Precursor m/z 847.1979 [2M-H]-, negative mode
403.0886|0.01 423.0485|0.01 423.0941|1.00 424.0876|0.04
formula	C18H18F2N4O4S
instrument	Bruker timsTOF Pro 2
collision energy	40 eV
ccs	279.9
